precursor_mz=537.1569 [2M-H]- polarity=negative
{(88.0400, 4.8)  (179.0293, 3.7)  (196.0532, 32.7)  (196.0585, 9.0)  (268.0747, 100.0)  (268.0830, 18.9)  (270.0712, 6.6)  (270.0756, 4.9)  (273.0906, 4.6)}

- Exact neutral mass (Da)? 269.0819
- Identify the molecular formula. C13H16ClNO3
- Suggested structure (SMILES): c1(Cl)cccc(CC(C)C(=O)NCCC(=O)O)c1
- MS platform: Bruker timsTOF Pro 2
- CE: 40 eV
- Collision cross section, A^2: 223.5
